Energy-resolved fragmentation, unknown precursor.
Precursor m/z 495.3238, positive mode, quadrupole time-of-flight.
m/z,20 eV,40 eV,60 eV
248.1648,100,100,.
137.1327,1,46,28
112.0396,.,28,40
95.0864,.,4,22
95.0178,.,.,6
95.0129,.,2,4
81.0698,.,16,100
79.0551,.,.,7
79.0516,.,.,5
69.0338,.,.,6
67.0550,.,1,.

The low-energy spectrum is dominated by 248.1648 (C15H22NO2+), the high-energy spectrum by 81.0698 (C6H9+).
ADDUCT	[2M+H]+
FORMULA	C15H21NO2
SMILES	CC1(C)C2CCC1(C)C(NC(=O)c1ccoc1)C2
